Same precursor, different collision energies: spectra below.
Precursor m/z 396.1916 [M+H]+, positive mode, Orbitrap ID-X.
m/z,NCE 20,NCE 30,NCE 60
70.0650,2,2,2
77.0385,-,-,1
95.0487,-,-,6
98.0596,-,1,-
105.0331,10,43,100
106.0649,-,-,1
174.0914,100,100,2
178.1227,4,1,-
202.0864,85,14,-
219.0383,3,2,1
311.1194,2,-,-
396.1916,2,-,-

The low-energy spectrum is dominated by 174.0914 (C11H12NO+), the high-energy spectrum by 105.0331 (C7H5O+).
Question: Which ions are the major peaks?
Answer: 202.0864 C12H12NO2+, 174.0914 C11H12NO+, 105.0331 C7H5O+
Question: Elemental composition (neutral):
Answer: C22H25N3O4
Question: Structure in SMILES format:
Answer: O=C(NC1CCN(C(=O)c2ccoc2)CC1)C1CCCN1C(=O)c1ccccc1
